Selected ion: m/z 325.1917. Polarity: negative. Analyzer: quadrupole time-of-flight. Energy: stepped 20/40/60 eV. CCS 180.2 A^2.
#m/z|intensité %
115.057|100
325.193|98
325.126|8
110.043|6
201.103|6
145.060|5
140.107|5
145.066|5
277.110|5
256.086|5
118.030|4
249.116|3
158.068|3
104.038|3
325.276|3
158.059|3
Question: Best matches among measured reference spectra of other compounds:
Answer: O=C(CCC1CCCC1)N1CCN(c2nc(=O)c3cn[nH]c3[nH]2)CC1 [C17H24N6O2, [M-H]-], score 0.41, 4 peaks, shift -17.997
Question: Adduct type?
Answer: [M-H-H2O]-
Question: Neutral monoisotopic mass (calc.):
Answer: 344.2100
Question: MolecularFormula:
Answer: C20H28N2O3
Question: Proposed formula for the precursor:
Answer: C20H25N2O2-
Question: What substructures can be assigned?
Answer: amide; alcohol; benzene ring
Question: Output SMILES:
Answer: c1ccc2c(c1)CC(O)(C(=O)NCCNC(=O)CC1CCCCC1)C2
